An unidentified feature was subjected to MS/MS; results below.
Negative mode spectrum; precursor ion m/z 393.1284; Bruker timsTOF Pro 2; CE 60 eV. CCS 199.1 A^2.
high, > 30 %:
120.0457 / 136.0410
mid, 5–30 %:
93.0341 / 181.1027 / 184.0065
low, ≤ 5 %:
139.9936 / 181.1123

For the [M-H]- case the neutral comes to 393.1284 + 1.0073 = 394.1357 Da.
With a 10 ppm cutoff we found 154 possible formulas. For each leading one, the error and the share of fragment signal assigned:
C15H22N8OS2 -0.3 ppm, 100%
C11H19FN8O7 -1.0 ppm, 100%
C22H22N2O3S +1.4 ppm, 100%
C15H22N8OS2 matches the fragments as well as C22H22N2O3S; still, the formula is C22H22N2O3S (+1.4 ppm, RDBE 13).
What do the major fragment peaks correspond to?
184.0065 C7H6NO3S-, loss of C15H15N
181.1027 C14H13-, loss of C8H8N2O3S
139.9936 C6H4O2S-, loss of C16H17N2O
120.0457 C7H6NO-, loss of C15H15NO2S
Cleaved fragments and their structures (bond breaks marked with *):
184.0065 *S(=O)(=O)c1ccc(C(N)=O)cc1
181.1027 *C(C)(c1ccccc1)c1ccccc1
139.9936 *c1ccc(S(*)(=O)=O)cc1
120.0457 *c1ccc(C(N)=O)cc1
We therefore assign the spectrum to CC(CNS(=O)(=O)c1ccc(C(N)=O)cc1)(c1ccccc1)c1ccccc1, a compound of formula C22H22N2O3S.
